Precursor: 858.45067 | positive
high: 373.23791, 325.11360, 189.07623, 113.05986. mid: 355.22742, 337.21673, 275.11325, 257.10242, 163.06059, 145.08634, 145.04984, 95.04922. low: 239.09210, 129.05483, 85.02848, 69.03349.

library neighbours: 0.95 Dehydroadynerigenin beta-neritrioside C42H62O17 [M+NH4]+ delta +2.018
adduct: [M+NH4]+
neutral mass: 840.4144
formula: C42H64O17
precursor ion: C42H68NO17+
fragments: 373.23791 C23H33O4+; 325.11360 C12H21O10+; 275.11325 C12H19O7+; 189.07623 C8H13O5+; 163.06059 C6H11O5+; 145.04984 C6H9O4+; 113.05986 C6H9O2+; 95.04922 C6H7O+
class: Steroids and steroid derivatives / Steroidal glycosides
smiles: COC1CC(OC2CCC3(C)C(=CCC4C3CCC3(C)C(C5=CC(=O)OC5)CCC43O)C2)OC(C)C1OC1OC(COC2OC(CO)C(O)C(O)C2O)C(O)C(O)C1O
instrument: Orbitrap ID-X
collision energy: NCE 15
